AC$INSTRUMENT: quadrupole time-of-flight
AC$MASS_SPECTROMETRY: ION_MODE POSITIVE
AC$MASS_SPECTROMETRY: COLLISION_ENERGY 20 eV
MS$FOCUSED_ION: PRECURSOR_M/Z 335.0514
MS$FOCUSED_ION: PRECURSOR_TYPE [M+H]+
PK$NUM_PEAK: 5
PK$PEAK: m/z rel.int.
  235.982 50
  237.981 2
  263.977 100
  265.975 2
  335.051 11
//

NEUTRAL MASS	334.0429
PRECURSOR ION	C14H16BrN4O+
FRAGMENTS	263.977 C10H7BrN3O+; 235.982 C9H7BrN3+
FORMULA	C14H15BrN4O
RDBE	9
GROUPS	amide, pyridine, aryl bromide
NAME	2-[(5-bromo-1,7-naphthyridin-8-yl)amino]-N-(cyclopropylmethyl)acetamide
SMILES	O=C(CNc1ncc(Br)c2cccnc12)NCC1CC1
